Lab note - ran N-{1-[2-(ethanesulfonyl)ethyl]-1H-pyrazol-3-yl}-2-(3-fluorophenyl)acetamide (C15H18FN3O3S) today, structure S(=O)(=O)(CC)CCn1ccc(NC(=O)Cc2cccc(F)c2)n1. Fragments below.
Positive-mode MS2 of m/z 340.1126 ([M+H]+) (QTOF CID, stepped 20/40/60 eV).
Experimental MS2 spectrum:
tall, >30% at m/z 109.045 [C7H6F+],322.103 [C15H17FN3O2S+],340.114 [C15H19FN3O3S+].
medium, 5-30% at m/z 83.030,83.049,93.001 [C2H5O2S+],110.072,121.032 [C4H9O2S+],204.081,220.089 [C11H11FN3O+].
short, <5% at m/z 201.071,202.078 [C11H9FN3+],219.081,228.094 [C13H11FN3+],246.105 [C13H13FN3O+].
CCS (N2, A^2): 179.4
